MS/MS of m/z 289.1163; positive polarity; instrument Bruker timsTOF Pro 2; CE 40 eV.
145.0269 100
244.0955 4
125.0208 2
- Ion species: [M+H]+
- Anyone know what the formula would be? C13H15F3N2O2
- Deduce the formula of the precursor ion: C13H16F3N2O2+
- Annotated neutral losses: CH3NO (formamide (or NH3 + CO)) to 244.0955
- Suggested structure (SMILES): CC1OCCN(Cc2cc(F)c(F)cc2F)C1C(N)=O
